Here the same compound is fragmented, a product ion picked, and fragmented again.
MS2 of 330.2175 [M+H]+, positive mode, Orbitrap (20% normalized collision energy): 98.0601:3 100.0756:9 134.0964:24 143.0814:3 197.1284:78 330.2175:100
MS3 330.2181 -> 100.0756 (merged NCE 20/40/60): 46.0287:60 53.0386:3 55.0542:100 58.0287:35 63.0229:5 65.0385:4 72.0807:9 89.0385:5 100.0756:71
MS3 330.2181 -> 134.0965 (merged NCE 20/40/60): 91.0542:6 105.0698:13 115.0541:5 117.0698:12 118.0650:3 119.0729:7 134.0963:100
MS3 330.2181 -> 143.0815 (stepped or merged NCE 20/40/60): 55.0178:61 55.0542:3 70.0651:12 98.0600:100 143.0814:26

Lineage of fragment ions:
C19H28N3O2+ -(C14H18N2O)-> C5H10NO+
C19H28N3O2+ -(C10H16N2O2)-> C9H12N+
C19H28N3O2+ -(C13H17N)-> C6H11N2O2+
Q: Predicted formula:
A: C19H27N3O2
Q: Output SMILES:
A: O=C(NCC(CC)N1CCc2ccccc2C1)C1CCCC(=O)N1
